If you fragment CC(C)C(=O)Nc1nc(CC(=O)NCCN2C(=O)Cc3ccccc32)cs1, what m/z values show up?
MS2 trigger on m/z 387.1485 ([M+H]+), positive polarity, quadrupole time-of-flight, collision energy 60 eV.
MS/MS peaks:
m/z: 160.0766, i: 635, ion: C10H10NO+
m/z: 159.0925, i: 54, ion: C10H11N2+
m/z: 143.0089, i: 31
m/z: 141.0126, i: 480, ion: C5H5N2OS+
m/z: 132.0817, i: 1000, ion: C9H10N+
m/z: 117.0581, i: 194, ion: C8H7N+
m/z: 115.0331, i: 41, ion: C4H7N2S+
m/z: 115.0137, i: 35
m/z: 114.0012, i: 34
m/z: 113.0175, i: 707, ion: C4H5N2S+
m/z: 105.0707, i: 24
m/z: 98.9905, i: 104
m/z: 91.0547, i: 152, ion: C7H7+
m/z: 86.0061, i: 48, ion: C3H4NS+
m/z: 70.9954, i: 51
